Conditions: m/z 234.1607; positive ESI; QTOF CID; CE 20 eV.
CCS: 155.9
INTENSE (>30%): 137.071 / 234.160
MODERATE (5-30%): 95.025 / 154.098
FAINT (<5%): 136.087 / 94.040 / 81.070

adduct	[M+H-CH3OH]+
precursor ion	C13H20N3O+
fragments	154.098 C7H12N3O+, 137.071 C7H9N2O+, 136.087 C7H10N3+, 95.025 C4H3N2O+
formula	C14H23N3O2
groups	amide, methoxy, pyrazole
smiles	COC1(C(C)NC(=O)c2ccn(C(C)C)n2)CCC1
